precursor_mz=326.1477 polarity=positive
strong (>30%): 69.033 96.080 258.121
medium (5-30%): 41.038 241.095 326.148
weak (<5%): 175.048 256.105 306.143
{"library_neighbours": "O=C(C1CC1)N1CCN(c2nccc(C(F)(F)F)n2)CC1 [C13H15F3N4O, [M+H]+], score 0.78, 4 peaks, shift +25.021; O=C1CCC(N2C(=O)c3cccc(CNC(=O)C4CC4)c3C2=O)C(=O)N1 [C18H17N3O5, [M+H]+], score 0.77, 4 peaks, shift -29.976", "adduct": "[M+H]+", "neutral_mass": "325.1402", "candidate_formulas": "C16H18F3N3O (+0.7 ppm), C13H19F4N3O2 (-2.8 ppm), C13H25ClFN3OS (+4.1 ppm), C19H17F2N3 (+4.2 ppm); 21 CHNOPSFCl formulas within 5 ppm", "formula": "C16H18F3N3O", "precursor_ion": "C16H19F3N3O+", "fragments": "258.121 C12H15F3N3+, 241.095 C12H12F3N2+, 96.080 C6H10N+, 69.033 C4H5O+, 41.038 C3H5+", "smiles": "O=C(C1CC1)N1CCC2CN(c3ccc(C(F)(F)F)cn3)CC21", "instrument": "Orbitrap ID-X", "collision_energy": "NCE 45"}
